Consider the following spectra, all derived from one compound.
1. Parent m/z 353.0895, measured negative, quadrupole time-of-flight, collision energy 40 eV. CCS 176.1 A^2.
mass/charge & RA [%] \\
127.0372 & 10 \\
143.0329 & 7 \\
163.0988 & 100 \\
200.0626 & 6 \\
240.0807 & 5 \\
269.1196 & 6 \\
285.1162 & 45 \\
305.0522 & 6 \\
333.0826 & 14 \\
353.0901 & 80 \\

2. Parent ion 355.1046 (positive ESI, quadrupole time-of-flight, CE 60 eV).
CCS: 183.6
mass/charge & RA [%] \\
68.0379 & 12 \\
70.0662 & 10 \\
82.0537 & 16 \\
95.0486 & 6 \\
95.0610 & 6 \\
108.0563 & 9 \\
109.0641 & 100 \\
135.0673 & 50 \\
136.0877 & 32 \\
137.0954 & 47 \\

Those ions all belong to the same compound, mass 354.0968 from 353.0895 as [M-H]-; 354.0973 from 355.1046 as [M+H]+.
- Best-fit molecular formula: C15H16F2N4O2S
- What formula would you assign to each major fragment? from the [M-H]- precursor, 333.0826 C15H14FN4O2S-; 305.0522 C13H10FN4O2S-; 163.0988 C8H11N4-; 127.0372 C7H5F2-
- Predicted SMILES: Cc1cc(F)c(S(=O)(=O)Nc2cncc(N3CCCC3)n2)cc1F
- Proper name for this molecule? 2,5-difluoro-4-methyl-N-[6-(pyrrolidin-1-yl)pyrazin-2-yl]benzene-1-sulfonamide
